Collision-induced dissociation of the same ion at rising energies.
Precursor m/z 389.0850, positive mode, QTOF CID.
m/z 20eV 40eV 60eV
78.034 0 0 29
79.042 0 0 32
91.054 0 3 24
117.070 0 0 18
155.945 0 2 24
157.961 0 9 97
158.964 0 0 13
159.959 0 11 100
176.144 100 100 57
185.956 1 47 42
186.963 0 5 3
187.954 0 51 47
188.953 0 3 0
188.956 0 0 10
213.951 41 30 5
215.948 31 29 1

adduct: [M+H]+
fragments: 213.951 C7H5BrNO2+, 185.956 C6H5BrNO+, 176.144 C12H18N+, 157.961 C5H5BrN+, 155.945 C5H3BrN+, 117.070 C9H9+, 91.054 C7H7+, 79.042 C5H5N+
formula: C19H21BrN2O2
smiles: O=C(Cn1cc(Br)ccc1=O)N1CCC(Cc2ccccc2)CC1
